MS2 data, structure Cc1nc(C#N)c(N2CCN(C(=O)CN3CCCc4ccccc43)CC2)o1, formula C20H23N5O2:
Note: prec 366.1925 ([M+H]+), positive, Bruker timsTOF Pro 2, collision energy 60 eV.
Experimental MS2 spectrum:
91.055 154
105.070 29
106.066 25
117.058 148
118.066 367
129.070 23
130.066 252
131.074 412
133.089 48
144.081 48
146.097 999
CCS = 186.2
